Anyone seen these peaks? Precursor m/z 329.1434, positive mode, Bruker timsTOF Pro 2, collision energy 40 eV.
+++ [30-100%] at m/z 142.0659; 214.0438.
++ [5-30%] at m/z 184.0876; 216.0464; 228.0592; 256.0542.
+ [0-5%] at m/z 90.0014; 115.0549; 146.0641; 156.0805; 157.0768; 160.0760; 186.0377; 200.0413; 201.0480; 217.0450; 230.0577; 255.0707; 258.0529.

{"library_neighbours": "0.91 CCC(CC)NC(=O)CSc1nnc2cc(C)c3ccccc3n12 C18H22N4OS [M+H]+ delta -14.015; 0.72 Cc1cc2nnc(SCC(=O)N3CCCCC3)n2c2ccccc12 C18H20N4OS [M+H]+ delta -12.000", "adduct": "[M+H]+", "formula": "C17H20N4OS", "precursor_ion": "C17H21N4OS+", "smiles": "Cc1cc2nnc(SCC(=O)NC(C)CC)n2c2ccccc12"}
